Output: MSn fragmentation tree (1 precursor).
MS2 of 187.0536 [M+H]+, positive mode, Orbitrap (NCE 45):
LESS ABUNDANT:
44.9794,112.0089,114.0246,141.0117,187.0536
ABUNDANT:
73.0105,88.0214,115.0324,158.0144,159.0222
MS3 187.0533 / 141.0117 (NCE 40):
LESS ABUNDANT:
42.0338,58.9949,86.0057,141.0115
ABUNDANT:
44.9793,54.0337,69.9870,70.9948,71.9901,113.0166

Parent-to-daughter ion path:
C7H11N2O2S+, minus C2H6O gives C5H5N2OS+
- Which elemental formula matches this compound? C7H10N2O2S
- Annotated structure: CCNc1nc(C)c(C(=O)O)s1
